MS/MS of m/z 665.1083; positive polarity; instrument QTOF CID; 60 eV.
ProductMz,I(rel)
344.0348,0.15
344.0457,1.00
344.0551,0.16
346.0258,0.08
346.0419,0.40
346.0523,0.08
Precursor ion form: [2M+Na]+. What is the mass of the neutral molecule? 321.0590. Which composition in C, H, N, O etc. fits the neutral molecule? C16H16ClNO2S. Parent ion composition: C32H32Cl2N2NaO4S2+.
